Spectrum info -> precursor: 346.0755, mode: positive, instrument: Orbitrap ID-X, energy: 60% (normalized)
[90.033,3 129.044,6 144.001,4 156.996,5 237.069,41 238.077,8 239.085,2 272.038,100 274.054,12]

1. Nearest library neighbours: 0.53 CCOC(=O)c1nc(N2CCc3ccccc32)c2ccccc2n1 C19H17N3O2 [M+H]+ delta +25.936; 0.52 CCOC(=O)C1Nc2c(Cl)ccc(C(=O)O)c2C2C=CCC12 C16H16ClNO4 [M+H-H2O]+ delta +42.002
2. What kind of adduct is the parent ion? [M+H]+
3. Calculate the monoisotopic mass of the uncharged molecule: 345.0680
4. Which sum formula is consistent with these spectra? C17H13ClFN3O2
5. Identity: ethyl 4-[(3-chloro-4-fluorophenyl)amino]quinazoline-2-carboxylate
6. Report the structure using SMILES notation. CCOC(=O)c1nc(Nc2ccc(F)c(Cl)c2)c2ccccc2n1
